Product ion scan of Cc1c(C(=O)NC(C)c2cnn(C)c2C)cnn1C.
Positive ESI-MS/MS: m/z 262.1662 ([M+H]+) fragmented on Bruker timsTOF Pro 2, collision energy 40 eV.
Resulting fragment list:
# m/z	Abundance	assignment
123.0925	100	C7H11N2+
123.0564	36	C6H7N2O+
108.0690	3	C6H8N2+
97.0770	6	C5H9N2+
95.0614	3	C5H7N2+
82.0661	7
80.0507	3	C5H6N+
CCS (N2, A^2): 168.2
